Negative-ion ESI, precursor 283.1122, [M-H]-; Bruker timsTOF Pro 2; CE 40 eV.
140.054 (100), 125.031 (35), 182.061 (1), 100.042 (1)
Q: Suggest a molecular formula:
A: C13H20N2O3S
Q: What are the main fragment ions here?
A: 140.054 C7H10NS-; 125.031 C6H7NS-
Q: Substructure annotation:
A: carboxylic acid, tertiary amine, morpholine, thiazole
Q: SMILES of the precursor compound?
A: CC(C)(C)c1csc(C2CN(CC(=O)O)CCO2)n1
Q: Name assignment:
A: 2-[2-(4-tert-butyl-1,3-thiazol-2-yl)morpholin-4-yl]acetic acid
